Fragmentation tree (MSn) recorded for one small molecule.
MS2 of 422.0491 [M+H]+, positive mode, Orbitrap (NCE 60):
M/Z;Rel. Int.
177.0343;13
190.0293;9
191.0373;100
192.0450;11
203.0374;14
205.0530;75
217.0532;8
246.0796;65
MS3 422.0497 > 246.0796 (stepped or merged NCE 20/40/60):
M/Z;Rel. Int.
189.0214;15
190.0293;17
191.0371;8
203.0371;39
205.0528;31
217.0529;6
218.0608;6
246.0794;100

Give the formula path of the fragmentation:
C19H18Cl2N3O2S+ -(C6H5ClO2S)-> C13H13ClN3+
{"formula": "C19H17Cl2N3O2S", "smiles": "c1cnc2cc(Cl)ccc2c1N1CCN(S(=O)(=O)c2ccc(Cl)cc2)CC1"}
